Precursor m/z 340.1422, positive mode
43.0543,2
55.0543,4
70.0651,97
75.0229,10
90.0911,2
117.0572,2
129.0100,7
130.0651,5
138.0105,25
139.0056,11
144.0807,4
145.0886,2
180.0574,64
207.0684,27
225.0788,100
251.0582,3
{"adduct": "[M+H]+", "candidate_formulas": "C16H22ClN3O3 (-0.1 ppm), C15H22N3O4P (+0.4 ppm), C14H24ClF2N3S (+0.5 ppm), C13H25NO7S (-0.7 ppm), C10H23ClN7O2P (+2.9 ppm); 22 CHNOPSFCl formulas within 5 ppm", "formula": "C16H22ClN3O3", "precursor_ion": "C16H23ClN3O3+", "name": "1-[1-(2-chlorophenyl)-2-oxopiperidin-3-yl]-3-[(2R)-1-hydroxybutan-2-yl]urea", "smiles": "CCC(CO)NC(=O)NC1CCCN(c2ccccc2Cl)C1=O", "instrument": "Orbitrap ID-X, MSn scans merged into one pseudo-MS2", "collision_energy": "NCE 15/20/40/60 merged"}
